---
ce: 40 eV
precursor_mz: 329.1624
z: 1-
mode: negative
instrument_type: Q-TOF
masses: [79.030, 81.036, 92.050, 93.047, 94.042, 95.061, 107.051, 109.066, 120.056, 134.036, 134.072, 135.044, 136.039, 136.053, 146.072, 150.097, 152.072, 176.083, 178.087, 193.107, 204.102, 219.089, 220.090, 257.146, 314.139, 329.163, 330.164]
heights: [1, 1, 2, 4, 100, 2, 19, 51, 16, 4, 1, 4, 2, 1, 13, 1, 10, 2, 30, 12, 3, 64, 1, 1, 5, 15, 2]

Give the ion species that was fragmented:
[M-H]-
Which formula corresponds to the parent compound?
C17H22N4O3
Structural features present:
amide, aniline nitrogen, furan, pyrimidine
Substance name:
2,4,5-trimethyl-N-[(3S,4S)-3-[(pyrimidin-4-yl)amino]oxan-4-yl]furan-3-carboxamide
Inferred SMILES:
Cc1oc(C)c(C(=O)NC2CCOCC2Nc2ccncn2)c1C
